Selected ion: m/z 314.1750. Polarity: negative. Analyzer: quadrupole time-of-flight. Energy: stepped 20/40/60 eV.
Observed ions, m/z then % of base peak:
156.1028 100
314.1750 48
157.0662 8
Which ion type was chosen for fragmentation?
[M-H]-
What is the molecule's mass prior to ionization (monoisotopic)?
315.1834
Possible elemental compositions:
C12H22FN7O2 (+1.2 ppm), C19H25NO3 (-3.7 ppm), C17H24F3NO (+4.1 ppm); 21 CHNOPSFCl formulas within 10 ppm
Formula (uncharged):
C19H25NO3
Can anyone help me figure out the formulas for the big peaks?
157.0662 C11H9O-, 156.1028 C8H14NO2-
Structure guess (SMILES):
O=C(O)CCC1CCCN(C(=O)Cc2ccc3c(c2)CCC3)C1
